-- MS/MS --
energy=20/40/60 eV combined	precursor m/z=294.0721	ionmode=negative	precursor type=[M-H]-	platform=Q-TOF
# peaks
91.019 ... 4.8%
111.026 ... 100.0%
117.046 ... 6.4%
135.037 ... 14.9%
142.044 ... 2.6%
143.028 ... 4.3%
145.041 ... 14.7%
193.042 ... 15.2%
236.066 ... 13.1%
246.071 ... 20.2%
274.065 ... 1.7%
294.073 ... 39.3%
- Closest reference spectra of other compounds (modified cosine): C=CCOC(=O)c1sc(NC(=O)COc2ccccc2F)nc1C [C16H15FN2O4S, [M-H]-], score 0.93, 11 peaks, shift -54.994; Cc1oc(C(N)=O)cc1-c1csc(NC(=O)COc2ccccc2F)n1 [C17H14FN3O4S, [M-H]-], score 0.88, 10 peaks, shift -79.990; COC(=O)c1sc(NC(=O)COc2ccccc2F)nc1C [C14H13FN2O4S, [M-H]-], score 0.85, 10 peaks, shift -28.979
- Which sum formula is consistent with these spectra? C13H14FN3O2S
- Can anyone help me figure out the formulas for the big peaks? 246.071 C12H12N3OS-, 236.066 C11H11FN3S-, 111.026 C6H4FO-, 91.019 C6H3O-
- Double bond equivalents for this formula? 8
- Functional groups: amide; benzene ring; aryl fluoride
- Annotated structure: CC(C)c1nnc(NC(=O)COc2ccccc2F)s1
